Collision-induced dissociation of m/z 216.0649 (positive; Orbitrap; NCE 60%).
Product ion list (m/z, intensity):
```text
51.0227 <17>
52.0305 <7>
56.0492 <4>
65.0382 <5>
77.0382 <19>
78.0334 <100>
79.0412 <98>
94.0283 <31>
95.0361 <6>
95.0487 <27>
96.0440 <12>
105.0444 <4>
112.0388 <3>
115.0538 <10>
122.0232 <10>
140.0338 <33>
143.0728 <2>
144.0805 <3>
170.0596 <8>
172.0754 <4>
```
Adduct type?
[M+H]+
Formula, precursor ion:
C12H10NO3+
Annotated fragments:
140.0338 C6H6NO3+; 122.0232 C6H4NO2+; 96.0440 C5H6NO+; 95.0487 C6H7O+; 94.0283 C5H4NO+; 79.0412 C5H5N+; 78.0334 C5H4N+; 77.0382 C6H5+
Characteristic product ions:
77.0382 = phenyl
What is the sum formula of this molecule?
C12H9NO3
How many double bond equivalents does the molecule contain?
9
Compound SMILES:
O=C(O)c1ccncc1Oc1ccccc1
What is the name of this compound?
3-phenoxypyridine-4-carboxylic acid
